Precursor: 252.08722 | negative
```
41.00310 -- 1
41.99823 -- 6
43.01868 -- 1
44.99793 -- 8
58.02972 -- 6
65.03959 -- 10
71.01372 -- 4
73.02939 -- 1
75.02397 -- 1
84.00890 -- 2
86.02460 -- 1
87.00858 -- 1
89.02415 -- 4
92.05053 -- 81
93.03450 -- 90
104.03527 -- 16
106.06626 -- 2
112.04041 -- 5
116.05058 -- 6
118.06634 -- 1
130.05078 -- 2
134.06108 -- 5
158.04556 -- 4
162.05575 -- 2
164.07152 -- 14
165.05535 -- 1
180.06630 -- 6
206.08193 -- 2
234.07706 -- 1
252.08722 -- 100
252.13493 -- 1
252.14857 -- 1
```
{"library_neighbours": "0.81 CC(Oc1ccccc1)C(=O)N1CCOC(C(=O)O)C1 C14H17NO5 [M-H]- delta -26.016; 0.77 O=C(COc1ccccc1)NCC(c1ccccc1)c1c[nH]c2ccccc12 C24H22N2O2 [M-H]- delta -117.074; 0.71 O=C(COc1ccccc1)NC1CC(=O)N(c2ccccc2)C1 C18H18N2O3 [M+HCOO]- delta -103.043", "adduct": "[M-H]-", "neutral_mass": "253.0950", "formula": "C12H15NO5", "fragments": "164.07152 C9H10NO2-, 104.03527 C3H6NO3-, 93.03450 C6H5O-, 65.03959 C5H5-, 44.99793 CHO2-", "diagnostic_ions": "41.99823 = cyanate", "groups": "carboxylic acid, amide, alcohol, benzene ring", "smiles": "CC(Oc1ccccc1)C(=O)NCC(O)C(=O)O", "instrument": "Orbitrap ID-X, MSn scans merged into one pseudo-MS2", "collision_energy": "merged NCE 20/30/40/60"}
